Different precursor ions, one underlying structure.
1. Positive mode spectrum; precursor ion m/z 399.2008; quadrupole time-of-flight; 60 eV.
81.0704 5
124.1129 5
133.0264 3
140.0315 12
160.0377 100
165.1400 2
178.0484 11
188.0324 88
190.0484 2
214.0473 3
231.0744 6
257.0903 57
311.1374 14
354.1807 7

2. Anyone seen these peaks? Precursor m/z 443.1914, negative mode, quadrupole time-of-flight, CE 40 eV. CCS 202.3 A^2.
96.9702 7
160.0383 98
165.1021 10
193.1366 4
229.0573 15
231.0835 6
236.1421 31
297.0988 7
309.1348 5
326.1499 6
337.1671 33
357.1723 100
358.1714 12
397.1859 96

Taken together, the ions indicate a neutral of 398.1935 from 399.2008 as [M+H]+, 398.1932 from 443.1914 as [M+HCOO]-.
Q: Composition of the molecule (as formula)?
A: C19H25F3N4O2
Q: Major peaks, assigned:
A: from the [M+HCOO]- precursor, 397.1859 C19H24F3N4O2-, 357.1723 C19H22FN4O2-, 337.1671 C19H21N4O2-, 165.1021 C9H13N2O-, 160.0383 C7H5F3N-
Q: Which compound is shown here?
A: 1-{4-[2-methyl-5-(trifluoromethyl)pyridine-3-carbonyl]piperazin-1-yl}cyclohexane-1-carboxamide
Q: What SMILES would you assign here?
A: Cc1ncc(C(F)(F)F)cc1C(=O)N1CCN(C2(C(N)=O)CCCCC2)CC1
